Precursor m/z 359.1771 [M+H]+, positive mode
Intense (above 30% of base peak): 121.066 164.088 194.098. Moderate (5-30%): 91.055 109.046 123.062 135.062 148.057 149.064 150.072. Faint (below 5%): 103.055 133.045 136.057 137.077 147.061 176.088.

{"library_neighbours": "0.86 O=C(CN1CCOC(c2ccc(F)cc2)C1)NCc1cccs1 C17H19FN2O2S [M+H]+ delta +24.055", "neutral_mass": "358.1693", "candidate_formulas": "C20H23FN2O3 (+1.5 ppm), C17H28Cl2N4 (+2.0 ppm), C13H28F2N4OS2 (+7.2 ppm), C15H21F3N6O (-8.6 ppm), C10H27N6O6P (-8.8 ppm); 67 CHNOPSFCl formulas within 10 ppm", "formula": "C20H23FN2O3", "precursor_ion": "C20H24FN2O3+", "smiles": "COc1cccc(CNC(=O)CN2CCOC(c3cccc(F)c3)C2)c1", "instrument": "Bruker timsTOF Pro 2", "collision_energy": "40 eV", "ccs": "194.5"}
